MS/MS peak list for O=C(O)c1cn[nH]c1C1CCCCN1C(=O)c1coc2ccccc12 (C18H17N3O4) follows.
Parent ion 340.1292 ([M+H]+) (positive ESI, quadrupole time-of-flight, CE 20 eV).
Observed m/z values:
{"peaks": [[145.029, 100], [160.087, 24], [178.098, 29], [179.082, 4], [304.109, 2], [322.120, 64], [340.130, 69]]}
